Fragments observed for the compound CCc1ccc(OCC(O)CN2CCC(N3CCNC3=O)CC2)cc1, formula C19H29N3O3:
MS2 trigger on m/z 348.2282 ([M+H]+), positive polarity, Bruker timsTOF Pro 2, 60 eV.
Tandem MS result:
79.055(19) [C6H7+]
80.050(16) [C5H6N+]
82.065(23) [C5H8N+]
91.055(13) [C7H7+]
96.081(26) [C6H10N+]
98.097(100) [C6H12N+]
100.076(25) [C5H10NO+]
103.054(13) [C8H7+]
105.070(45) [C8H9+]
125.071(95) [C6H9N2O+]
139.087(87) [C7H11N2O+]
153.103(14) [C8H13N2O+]
Collision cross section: 189.0
